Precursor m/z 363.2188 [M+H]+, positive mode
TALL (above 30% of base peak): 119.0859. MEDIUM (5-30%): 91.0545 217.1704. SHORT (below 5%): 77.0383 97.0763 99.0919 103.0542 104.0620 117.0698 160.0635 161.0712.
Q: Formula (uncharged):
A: C22H26N4O
Q: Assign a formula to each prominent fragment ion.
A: 217.1704 C14H21N2+, 119.0859 C9H11+, 91.0545 C7H7+
Q: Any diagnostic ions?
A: 91.0545 = benzyl/tropylium
Q: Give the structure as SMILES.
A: Cc1ccc(C)c(CN2CCN(Cc3nc4ccccc4c(=O)[nH]3)CC2)c1
Q: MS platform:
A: Bruker timsTOF Pro 2
Q: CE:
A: 40 eV
Q: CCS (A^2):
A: 190.1
